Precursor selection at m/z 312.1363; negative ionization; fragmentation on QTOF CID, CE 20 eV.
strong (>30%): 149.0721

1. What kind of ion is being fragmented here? [M-H]-
2. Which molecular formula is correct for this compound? C17H19N3O3
3. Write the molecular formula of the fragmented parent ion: C17H18N3O3-
4. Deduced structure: COC(=O)CC(NC(=O)CCc1ccncc1)c1ccncc1
5. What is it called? methyl 3-(pyridin-4-yl)-3-[3-(pyridin-4-yl)propanamido]propanoate
